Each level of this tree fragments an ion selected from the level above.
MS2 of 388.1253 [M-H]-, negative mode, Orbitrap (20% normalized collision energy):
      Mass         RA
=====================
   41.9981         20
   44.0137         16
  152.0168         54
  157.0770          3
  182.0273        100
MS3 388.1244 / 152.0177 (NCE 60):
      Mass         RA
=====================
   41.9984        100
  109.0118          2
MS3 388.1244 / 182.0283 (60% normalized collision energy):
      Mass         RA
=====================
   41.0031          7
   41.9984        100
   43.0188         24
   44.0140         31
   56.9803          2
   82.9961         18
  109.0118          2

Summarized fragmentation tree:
C18H19FN5O2S-, minus C11H13FN4O gives C7H6NOS-
C18H19FN5O2S-, minus C10H11FN4 gives C8H8NO2S-
Chemical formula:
C18H20FN5O2S
Propose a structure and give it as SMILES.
c1ccc(F)c(Cn2nnc(NC(=O)NC(CCO)c3cccs3)c2C)c1
